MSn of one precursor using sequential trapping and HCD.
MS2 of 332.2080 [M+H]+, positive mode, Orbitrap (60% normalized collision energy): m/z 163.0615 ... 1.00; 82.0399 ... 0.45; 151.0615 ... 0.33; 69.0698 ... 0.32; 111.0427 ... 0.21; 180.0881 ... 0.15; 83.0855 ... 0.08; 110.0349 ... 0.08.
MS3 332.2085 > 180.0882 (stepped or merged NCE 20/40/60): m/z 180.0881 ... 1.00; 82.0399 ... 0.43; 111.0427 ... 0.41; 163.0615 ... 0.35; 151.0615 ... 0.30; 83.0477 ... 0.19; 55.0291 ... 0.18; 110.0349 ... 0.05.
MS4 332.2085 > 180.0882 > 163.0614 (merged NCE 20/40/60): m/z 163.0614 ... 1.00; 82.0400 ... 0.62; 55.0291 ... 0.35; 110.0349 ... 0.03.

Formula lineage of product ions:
C17H26N5O2+ -(C10H16O)-> C7H10N5O+ -(H3N)-> C7H7N4O+
1. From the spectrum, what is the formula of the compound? C17H25N5O2
2. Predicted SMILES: CC(C)C1CCC(C(=O)NCCc2nnc3c(=O)[nH]ccn23)CC1
